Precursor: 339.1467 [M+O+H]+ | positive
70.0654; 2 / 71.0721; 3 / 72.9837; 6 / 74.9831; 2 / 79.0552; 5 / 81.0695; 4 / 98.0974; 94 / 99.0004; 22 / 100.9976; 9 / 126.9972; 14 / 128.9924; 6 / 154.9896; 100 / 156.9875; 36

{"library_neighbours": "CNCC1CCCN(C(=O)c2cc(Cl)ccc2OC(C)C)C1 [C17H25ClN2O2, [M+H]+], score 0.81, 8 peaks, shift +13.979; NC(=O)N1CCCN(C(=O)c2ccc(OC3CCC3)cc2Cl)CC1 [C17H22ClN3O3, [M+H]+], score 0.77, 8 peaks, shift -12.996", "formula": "C17H23ClN2O2", "fragments": "154.9896 C7H4ClO2+, 99.0004 C5H4Cl+, 98.0974 C6H12N+, 81.0695 C6H9+, 79.0552 C6H7+", "diagnostic_ions": "70.0654 = pyrrolinium (proline/pyrrolidine immonium)", "smiles": "C1CCCN1C1CCCN(C(=O)c2ccc(Cl)cc2O)CC1", "name": "5-chloro-2-[4-(pyrrolidin-1-yl)azepane-1-carbonyl]phenol", "instrument": "Bruker timsTOF Pro 2", "collision_energy": "60 eV", "ccs": "177.1"}
